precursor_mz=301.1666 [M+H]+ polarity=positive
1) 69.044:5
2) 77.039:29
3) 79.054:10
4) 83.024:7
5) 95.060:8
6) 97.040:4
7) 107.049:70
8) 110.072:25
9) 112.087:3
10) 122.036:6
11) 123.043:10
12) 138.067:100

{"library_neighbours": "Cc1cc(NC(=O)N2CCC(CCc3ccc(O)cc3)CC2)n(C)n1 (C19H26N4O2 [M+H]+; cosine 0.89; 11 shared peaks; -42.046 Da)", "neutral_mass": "300.1586", "candidate_formulas": "C16H20N4O2 (+2.3 ppm), C10H22F2N4O4 (-5.3 ppm), C15H24O6 (+6.8 ppm); 25 CHNOPSFCl formulas within 10 ppm", "formula": "C16H20N4O2", "fragments": "138.067 C6H8N3O+; 122.036 C5H4N3O+; 110.072 C5H8N3+; 107.049 C7H7O+; 95.060 C5H7N2+; 79.054 C6H7+; 77.039 C6H5+; 69.044 C3H5N2+", "smiles": "Cc1cc(NC(=O)N(Cc2cccc(O)c2)C2CC2)n(C)n1", "instrument": "Bruker timsTOF Pro 2", "collision_energy": "60 eV", "ccs": "175.6"}
